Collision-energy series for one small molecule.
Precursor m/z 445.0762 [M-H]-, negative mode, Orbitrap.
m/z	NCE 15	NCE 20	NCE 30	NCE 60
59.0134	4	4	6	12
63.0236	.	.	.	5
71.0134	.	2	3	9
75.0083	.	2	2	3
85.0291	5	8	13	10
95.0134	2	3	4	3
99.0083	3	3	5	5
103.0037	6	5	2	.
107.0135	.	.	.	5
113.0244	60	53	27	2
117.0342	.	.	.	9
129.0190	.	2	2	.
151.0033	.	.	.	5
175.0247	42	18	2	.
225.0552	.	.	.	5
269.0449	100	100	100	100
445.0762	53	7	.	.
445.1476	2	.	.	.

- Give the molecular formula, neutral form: C21H18O11
- Biosynthetic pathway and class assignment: Shikimates and Phenylpropanoids / Flavonoids / Flavones
- Exam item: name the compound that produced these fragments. apigenin-7-O-glucuronide
- Can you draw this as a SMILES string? O=C(O)C1OC(Oc2cc(O)c3c(=O)cc(-c4ccc(O)cc4)oc3c2)C(O)C(O)C1O
